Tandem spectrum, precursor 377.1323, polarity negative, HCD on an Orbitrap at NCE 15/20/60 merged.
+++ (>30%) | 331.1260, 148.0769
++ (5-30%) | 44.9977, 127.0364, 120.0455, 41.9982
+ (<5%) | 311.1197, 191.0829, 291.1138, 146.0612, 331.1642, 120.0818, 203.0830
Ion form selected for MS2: [M+HCOO]-
Which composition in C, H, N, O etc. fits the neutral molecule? C18H18F2N2O2
Can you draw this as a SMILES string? O=C(NCCc1cccc(F)c1F)c1cc(=O)[nH]c2c1CCCC2
